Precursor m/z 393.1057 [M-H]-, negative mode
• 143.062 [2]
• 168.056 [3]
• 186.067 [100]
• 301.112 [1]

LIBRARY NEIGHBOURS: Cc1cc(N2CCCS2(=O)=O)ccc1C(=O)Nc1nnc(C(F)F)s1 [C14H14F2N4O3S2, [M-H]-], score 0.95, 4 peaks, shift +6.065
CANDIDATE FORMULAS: C17H22N4O3S2 (-0.9 ppm), C16H26O7S2 (+2.5 ppm), C16H22F3N2O2PS (+9.7 ppm); 183 CHNOPSFCl formulas within 10 ppm
FORMULA: C17H22N4O3S2
PRECURSOR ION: C17H21N4O3S2-
NAME: N-(5-tert-butyl-1,3,4-thiadiazol-2-yl)-4-(1,1-dioxo-1lambda6,2-thiazolidin-2-yl)-2-methylbenzamide
SMILES: n1nc(NC(=O)c2ccc(N3CCCS3(=O)=O)cc2C)sc1C(C)(C)C
INSTRUMENT: Bruker timsTOF Pro 2
COLLISION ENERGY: 60 eV
CCS: 207.0
